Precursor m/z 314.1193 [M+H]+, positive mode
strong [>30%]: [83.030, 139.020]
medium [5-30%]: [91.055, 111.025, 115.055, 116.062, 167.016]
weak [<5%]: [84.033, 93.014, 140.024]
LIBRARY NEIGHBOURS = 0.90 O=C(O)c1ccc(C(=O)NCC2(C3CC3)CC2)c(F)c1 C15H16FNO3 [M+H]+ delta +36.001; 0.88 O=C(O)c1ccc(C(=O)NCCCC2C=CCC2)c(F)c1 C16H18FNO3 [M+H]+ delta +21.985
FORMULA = C18H16FNO3
FRAGMENTS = 167.016 C8H4FO3+; 139.020 C7H4FO2+; 116.062 C9H8+; 111.025 C6H4FO+
RDBE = 11
NAME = 3-fluoro-5-(7-methyl-1,2,3,4-tetrahydroisoquinoline-2-carbonyl)benzoic acid
SMILES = Cc1ccc2c(c1)CN(C(=O)c1cc(F)cc(C(=O)O)c1)CC2
INSTRUMENT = Bruker timsTOF Pro 2
COLLISION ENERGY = 60 eV
CCS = 176.1
